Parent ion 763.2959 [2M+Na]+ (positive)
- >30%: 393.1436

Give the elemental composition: C20H22N2O5. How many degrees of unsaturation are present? 11. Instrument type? Bruker timsTOF Pro 2. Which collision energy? 40 eV. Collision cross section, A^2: 257.7.
